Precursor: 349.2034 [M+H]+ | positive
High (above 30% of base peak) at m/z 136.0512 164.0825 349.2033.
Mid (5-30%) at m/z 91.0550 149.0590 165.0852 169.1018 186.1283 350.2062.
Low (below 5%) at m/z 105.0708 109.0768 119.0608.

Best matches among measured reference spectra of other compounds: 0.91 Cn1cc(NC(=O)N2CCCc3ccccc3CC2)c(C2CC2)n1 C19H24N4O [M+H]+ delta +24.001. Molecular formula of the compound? C21H24N4O. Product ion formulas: 186.1283 C13H16N+; 169.1018 C13H13+; 164.0825 C8H10N3O+; 149.0590 C7H7N3O+; 136.0512 C6H6N3O+; 109.0768 C6H9N2+; 91.0550 C7H7+. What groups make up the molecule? urea, benzene ring, pyrrolidine, pyrazole. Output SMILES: C12CCC(C=C(c3ccccc3)C1)N2C(=O)Nc1cn(C)nc1C1CC1. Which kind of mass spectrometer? Bruker timsTOF Pro 2. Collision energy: stepped 20/40/60 eV. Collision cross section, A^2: 195.4.
